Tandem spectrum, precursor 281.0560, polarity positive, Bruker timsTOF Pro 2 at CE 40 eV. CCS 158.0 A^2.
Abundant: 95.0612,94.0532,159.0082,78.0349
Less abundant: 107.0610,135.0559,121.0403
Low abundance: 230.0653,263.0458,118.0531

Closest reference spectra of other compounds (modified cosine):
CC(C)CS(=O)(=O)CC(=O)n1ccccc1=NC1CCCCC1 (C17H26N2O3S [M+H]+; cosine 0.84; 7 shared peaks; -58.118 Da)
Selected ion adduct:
[M+H]+
Candidate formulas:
C8H13F4O4P (-0.1 ppm), C13H10F2N2OS (+1.9 ppm), C6H7F3N8S (+7.4 ppm), C9H16ClF3O2S (-8.7 ppm); 49 CHNOPSFCl formulas within 10 ppm
Predicted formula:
C13H10F2N2OS
Peak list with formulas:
159.0082 C7H5F2S+; 135.0559 C7H7N2O+; 121.0403 C6H5N2O+
Canonical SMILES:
O=C(CSc1ccc(F)c(F)c1)Nc1ccccn1
